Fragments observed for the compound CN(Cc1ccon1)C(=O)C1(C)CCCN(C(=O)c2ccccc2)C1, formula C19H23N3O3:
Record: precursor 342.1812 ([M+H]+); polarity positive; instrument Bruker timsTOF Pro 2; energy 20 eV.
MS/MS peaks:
[105.034] 0.141 (C7H5O+) | [202.123] 1.000 (C13H16NO+) | [230.118] 0.961 (C14H16NO2+) | [342.183] 0.289 (C19H24N3O3+)
